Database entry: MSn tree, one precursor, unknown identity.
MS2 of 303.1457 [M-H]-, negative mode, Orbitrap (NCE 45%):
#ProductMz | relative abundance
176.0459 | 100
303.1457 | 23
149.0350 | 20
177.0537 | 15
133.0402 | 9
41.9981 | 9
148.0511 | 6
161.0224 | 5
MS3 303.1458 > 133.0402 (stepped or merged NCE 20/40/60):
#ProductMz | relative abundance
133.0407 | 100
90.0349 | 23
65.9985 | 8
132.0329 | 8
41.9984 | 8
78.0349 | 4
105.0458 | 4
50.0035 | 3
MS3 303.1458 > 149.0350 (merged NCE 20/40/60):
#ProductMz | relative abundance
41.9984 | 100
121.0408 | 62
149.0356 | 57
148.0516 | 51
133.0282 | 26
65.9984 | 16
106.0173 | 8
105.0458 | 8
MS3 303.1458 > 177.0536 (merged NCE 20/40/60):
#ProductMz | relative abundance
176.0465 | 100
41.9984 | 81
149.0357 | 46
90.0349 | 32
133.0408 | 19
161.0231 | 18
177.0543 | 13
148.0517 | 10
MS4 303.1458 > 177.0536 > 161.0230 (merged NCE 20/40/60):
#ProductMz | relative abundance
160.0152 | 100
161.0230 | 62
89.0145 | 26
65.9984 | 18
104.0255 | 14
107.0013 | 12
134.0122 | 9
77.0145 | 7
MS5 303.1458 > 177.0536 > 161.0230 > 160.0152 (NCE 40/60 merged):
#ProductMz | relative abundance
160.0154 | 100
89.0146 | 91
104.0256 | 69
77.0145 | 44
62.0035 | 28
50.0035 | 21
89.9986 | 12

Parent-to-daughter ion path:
C15H19N4O3- -(C8H14N2O2)-> C7H5N2O-
C15H19N4O3- -(C8H14N2O)-> C7H5N2O2-
C15H19N4O3- -(C7H12NO)-> C8H7N3O2- -(CH4)-> C7H3N3O2- -(H)-> C7H2N3O2-
1. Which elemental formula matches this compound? C15H20N4O3
2. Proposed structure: CC1CCN(C(=O)C(=O)N2CCc3c(nc[nH]c3=O)C2)CC1
